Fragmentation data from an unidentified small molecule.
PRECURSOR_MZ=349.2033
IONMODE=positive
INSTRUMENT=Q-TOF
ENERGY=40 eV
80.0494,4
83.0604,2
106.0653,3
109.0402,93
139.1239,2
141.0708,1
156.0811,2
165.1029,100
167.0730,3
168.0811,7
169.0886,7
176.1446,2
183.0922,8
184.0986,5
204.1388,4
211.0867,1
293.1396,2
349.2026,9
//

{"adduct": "[M+H]+", "formula": "C21H24N4O", "smiles": "Cc1c(C(=O)NC(c2ccccc2)c2ccncc2)cnn1CC(C)C"}
